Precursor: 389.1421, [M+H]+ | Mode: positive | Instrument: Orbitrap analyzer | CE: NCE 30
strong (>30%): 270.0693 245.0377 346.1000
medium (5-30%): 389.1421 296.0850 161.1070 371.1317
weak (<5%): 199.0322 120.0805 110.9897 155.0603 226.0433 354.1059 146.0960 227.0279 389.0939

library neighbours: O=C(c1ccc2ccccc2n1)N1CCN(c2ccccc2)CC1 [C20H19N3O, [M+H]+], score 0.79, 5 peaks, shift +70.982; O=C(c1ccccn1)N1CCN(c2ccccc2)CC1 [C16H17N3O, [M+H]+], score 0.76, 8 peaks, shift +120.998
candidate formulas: C16H23Cl2FN6 (+0.8 ppm), C22H20N4OS (-2.5 ppm), C16H24F4O4S (+4.3 ppm), C12H24N2O12 (+4.9 ppm), C14H21FN6O4S (+4.9 ppm); 64 CHNOPSFCl formulas within 5 ppm
formula: C22H20N4OS
precursor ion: C22H21N4OS+
fragments: 371.1317 C22H19N4S+; 346.1000 C20H16N3OS+; 296.0850 C16H14N3OS+; 270.0693 C14H12N3OS+; 161.1070 C10H13N2+
smiles: O=C(c1csc(-c2cc3ccccc3[nH]2)n1)N1CCN(c2ccccc2)CC1
